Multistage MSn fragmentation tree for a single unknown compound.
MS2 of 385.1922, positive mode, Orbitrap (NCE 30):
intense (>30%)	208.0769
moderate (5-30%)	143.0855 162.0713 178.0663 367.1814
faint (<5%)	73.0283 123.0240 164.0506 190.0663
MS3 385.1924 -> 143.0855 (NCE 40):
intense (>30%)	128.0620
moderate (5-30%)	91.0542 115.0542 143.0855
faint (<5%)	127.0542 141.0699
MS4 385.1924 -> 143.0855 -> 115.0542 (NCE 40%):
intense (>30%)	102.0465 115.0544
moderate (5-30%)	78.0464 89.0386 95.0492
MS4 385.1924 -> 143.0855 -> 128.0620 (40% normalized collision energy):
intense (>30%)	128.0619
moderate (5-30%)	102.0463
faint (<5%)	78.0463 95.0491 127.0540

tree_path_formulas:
C22H26FN2O3+ -(C11H15FN2O3)-> C11H11+ -(C2H4)-> C9H7+
C22H26FN2O3+ -(C11H15FN2O3)-> C11H11+ -(CH3)-> C10H8+
Q: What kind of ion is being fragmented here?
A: [M+H]+
Q: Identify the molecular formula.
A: C22H25FN2O3
Q: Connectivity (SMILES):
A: O=C(NCC1(C(O)c2ccccc2)CC1)c1cc(F)ccc1N1CCOCC1
